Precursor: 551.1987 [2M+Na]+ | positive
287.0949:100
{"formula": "C12H16N4OS", "fragments": "287.0949 C12H16N4NaOS+", "instrument": "Bruker timsTOF Pro 2", "collision_energy": "20 eV", "ccs": "225.0"}
